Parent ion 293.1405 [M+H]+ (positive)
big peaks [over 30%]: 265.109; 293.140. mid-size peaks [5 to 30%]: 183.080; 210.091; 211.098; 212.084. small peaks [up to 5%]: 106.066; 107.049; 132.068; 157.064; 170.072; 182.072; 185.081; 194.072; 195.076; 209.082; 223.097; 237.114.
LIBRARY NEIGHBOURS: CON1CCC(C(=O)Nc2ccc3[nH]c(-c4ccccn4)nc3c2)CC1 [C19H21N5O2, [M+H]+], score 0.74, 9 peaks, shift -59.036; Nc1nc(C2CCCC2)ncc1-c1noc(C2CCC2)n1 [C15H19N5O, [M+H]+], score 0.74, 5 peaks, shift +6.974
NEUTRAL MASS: 292.1324
FORMULA: C17H16N4O
NEUTRAL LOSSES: C2H4 (ethylene) to 265.109
SMILES: O=C(Nc1ccc(-c2cn3cccnc3n2)cc1)C1CCC1
NAME: N-(4-{imidazo[1,2-a]pyrimidin-2-yl}phenyl)cyclobutanecarboxamide
INSTRUMENT: Bruker timsTOF Pro 2
COLLISION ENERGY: stepped 20/40/60 eV
CCS: 177.1
